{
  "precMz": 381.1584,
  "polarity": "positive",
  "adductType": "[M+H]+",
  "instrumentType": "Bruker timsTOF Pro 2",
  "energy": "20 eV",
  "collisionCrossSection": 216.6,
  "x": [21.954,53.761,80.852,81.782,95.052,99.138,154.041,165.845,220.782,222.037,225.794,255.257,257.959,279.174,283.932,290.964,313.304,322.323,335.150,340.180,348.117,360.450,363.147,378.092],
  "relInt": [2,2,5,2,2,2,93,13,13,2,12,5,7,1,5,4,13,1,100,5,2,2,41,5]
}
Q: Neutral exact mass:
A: 380.1503
Q: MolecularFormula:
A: C19H25ClN2O4
Q: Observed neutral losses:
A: H2O (water) to 363.147, CH2O2 (formic acid (or H2O + CO)) to 335.150
Q: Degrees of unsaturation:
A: 8
Q: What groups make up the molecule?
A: carboxylic acid; amide; lactam; benzene ring; aryl chloride
Q: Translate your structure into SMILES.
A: CCC(CC)(CNC(=O)C1CC(=O)N(C)C1c1cccc(Cl)c1)C(=O)O
